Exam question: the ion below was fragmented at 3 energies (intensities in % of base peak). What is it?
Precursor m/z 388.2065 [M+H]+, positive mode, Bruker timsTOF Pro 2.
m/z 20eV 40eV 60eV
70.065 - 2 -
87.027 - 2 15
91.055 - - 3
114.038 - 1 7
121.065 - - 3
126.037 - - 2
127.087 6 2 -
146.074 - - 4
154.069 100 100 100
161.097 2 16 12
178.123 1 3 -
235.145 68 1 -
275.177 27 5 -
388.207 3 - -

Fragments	275.177 C16H23N2O2+; 235.145 C13H19N2O2+; 161.097 C11H13O+; 154.069 C8H12NS+
Formula	C21H29N3O2S
Smiles	COc1ccc(C2CCCN2C(=O)CNC(C)(C)c2nc(C)c(C)s2)cc1
